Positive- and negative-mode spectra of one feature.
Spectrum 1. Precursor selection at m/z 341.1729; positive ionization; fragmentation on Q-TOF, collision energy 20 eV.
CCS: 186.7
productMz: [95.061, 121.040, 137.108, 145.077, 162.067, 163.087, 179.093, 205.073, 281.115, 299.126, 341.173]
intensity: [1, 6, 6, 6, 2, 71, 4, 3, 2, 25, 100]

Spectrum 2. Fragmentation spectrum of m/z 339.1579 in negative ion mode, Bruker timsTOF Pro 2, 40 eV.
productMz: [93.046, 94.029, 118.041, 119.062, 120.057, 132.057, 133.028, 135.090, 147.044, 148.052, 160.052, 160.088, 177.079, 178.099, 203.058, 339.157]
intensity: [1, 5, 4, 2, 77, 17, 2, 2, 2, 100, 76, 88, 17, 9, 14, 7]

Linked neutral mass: 340.1656 from 341.1729 as [M+H]+, 340.1652 from 339.1579 as [M-H]-
{"formula": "C17H20N6O2", "fragments": "from the [M-H]- precursor, 160.088 C9H10N3-, 160.052 C8H6N3O-, 148.052 C7H6N3O-, 132.057 C7H6N3-, 120.057 C6H6N3-", "name": "N-{2-[5-(furan-2-yl)-4H-1,2,4-triazol-3-yl]ethyl}-2-[(propan-2-yl)amino]pyridine-3-carboxamide", "smiles": "CC(C)Nc1ncccc1C(=O)NCCc1nnc(-c2ccco2)[nH]1"}
